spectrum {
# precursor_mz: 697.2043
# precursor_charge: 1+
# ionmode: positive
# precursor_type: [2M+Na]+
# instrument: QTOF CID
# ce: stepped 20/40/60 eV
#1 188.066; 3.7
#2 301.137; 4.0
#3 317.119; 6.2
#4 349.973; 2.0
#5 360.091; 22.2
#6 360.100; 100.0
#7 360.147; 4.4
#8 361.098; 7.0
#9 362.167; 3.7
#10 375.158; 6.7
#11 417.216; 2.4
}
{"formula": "C18H15N3O4", "groups": "amide; benzene ring", "smiles": "C=CCOc1ccc(C(=O)Nc2ccc(-c3noc(=O)[nH]3)cc2)cc1", "name": "N-[4-(5-oxo-4,5-dihydro-1,2,4-oxadiazol-3-yl)phenyl]-4-(prop-2-en-1-yloxy)benzamide"}
